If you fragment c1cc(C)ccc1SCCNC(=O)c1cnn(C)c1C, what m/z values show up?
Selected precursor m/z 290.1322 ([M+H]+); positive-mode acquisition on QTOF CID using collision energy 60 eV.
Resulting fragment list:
tall [over 30%]: 123.0559
medium [5 to 30%]: 68.0496, 77.0388, 79.0544, 81.0445, 82.0287, 95.0607, 96.0685, 123.0267
short [up to 5%]: 109.0764, 122.0711, 138.1033, 166.0983
Ion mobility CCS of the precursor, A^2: 169.1
